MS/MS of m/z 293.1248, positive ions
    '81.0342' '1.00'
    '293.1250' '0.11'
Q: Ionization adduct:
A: [M+H]+
Q: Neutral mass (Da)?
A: 292.1172
Q: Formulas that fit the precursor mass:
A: C13H16N4O4 (+1.3 ppm), C11H18F2N4OS (+2.0 ppm), C11H21FN4S2 (-5.6 ppm); 25 CHNOPSFCl formulas within 10 ppm
Q: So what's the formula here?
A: C13H16N4O4
Q: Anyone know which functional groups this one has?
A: amide; alcohol; furan
Q: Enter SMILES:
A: c1(CN(C)C(=O)c2cn(C3COCC3O)nn2)ccoc1
Q: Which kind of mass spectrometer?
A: Bruker timsTOF Pro 2
Q: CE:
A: 20 eV
Q: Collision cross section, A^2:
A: 166.5
